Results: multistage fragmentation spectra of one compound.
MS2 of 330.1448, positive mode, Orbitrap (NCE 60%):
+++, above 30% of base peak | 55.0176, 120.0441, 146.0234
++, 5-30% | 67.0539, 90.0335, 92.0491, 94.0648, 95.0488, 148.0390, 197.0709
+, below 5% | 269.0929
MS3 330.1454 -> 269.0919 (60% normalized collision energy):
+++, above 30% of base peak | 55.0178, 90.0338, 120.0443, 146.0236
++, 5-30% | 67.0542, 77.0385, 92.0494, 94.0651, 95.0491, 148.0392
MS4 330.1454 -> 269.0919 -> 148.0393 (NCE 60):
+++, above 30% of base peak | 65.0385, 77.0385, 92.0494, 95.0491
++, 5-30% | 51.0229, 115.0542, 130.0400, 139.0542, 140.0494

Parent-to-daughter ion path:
C17H20N3O4+ -(C2H7NO)-> C15H13N2O3+ -(C7H7NO)-> C8H6NO2+
Adduct	[M+H]+
Formula	C17H19N3O4
Smiles	CON(C)C(=O)c1ccccc1NC(=O)c1noc2c1CCCC2
